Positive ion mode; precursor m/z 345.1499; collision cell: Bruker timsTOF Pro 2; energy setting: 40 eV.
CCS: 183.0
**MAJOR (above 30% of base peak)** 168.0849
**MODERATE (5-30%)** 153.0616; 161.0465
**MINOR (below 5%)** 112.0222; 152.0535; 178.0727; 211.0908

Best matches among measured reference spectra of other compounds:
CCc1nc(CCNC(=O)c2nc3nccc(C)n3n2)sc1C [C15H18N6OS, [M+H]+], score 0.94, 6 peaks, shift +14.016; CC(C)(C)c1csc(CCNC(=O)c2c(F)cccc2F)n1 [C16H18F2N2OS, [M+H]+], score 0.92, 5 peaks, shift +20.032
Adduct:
[M+H]+
Candidate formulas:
C16H20N6OS (+2.0 ppm), C15H22ClFN4O2 (+3.2 ppm), C15H30ClFOS2 (+4.5 ppm), C15H24N2O5S (+5.9 ppm), C10H20ClF3N8 (-7.4 ppm); 67 CHNOPSFCl formulas within 10 ppm
Give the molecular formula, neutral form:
C16H20N6OS
Notes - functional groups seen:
amide, thiazole, pyrimidine
SMILES:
Cc1ccnc2nc(C(=O)NCCc3nc(C(C)(C)C)cs3)nn12
